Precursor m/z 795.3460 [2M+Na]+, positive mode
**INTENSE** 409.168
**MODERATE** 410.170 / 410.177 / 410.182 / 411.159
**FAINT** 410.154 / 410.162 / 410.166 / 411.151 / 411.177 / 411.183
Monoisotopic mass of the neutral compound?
386.1776
Provide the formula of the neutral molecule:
C20H26N4O2S
Which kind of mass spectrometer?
Bruker timsTOF Pro 2
Collision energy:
40 eV
Collision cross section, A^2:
275.3
